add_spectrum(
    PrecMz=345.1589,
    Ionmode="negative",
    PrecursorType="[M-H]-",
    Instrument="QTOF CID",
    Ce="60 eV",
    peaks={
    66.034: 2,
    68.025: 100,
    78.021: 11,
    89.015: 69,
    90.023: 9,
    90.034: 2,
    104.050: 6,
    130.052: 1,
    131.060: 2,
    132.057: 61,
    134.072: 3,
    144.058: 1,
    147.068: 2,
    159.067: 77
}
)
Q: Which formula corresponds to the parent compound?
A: C18H18N8
Q: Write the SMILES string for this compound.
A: c1ncn(Cc2ccc(CNc3ccc4nnc(C5CC5)n4n3)cc2)n1
